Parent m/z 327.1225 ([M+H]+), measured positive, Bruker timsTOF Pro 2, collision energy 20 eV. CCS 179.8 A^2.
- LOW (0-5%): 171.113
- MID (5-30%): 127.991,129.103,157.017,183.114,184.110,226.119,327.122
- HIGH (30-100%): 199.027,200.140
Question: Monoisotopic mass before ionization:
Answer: 326.1146
Question: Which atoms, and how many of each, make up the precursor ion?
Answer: C14H20ClN4O3+
Question: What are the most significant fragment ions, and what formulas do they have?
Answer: 226.119 C10H16N3O3+, 200.140 C9H18N3O2+, 199.027 C8H8ClN2O2+, 184.110 C8H14N3O2+, 183.114 C9H15N2O2+, 157.017 C6H6ClN2O+, 129.103 C6H13N2O+, 127.991 C5H3ClNO+
Question: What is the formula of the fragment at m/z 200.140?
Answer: C9H18N3O2+
Question: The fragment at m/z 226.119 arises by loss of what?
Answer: C4H4ClN
Question: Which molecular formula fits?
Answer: C14H19ClN4O3
Question: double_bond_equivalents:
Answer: 7
Question: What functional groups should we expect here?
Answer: amide, piperazine, aryl chloride
Question: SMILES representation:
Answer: CC(=O)N1CCN(C(=O)CCNC(=O)c2cc(Cl)c[nH]2)CC1
Question: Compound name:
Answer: N-[3-(4-acetylpiperazin-1-yl)-3-oxopropyl]-4-chloro-1H-pyrrole-2-carboxamide
